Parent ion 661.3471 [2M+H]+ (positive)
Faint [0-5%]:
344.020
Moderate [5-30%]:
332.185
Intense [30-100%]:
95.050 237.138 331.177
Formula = C17H22N4O3
Smiles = N(C)(Cc1ccc(C)o1)C(=O)C1CC(=O)N(C)C1c1nccn1C
Instrument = Bruker timsTOF Pro 2
Collision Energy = 40 eV
Ccs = 238.4
